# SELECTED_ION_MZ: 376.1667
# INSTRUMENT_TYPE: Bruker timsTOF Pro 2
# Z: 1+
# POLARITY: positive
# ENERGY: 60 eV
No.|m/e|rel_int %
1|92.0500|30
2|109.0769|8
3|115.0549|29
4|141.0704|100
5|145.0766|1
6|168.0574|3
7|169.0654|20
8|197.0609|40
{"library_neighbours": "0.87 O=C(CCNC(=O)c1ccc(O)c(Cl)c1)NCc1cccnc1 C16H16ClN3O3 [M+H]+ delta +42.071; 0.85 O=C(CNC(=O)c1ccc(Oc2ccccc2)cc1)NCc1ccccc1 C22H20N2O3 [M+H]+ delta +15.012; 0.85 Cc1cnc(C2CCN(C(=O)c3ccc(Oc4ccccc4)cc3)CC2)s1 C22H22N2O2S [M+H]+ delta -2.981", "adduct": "[M+H]+", "candidate_formulas": "C22H21N3O3 (+3.0 ppm), C17H27FNO5P (-4.4 ppm), C13H31Cl2N5OS (-8.6 ppm); 83 CHNOPSFCl formulas within 10 ppm", "formula": "C22H21N3O3", "smiles": "N(Cc1ccccn1)C(=O)CCNC(=O)c1cccc(Oc2ccccc2)c1"}
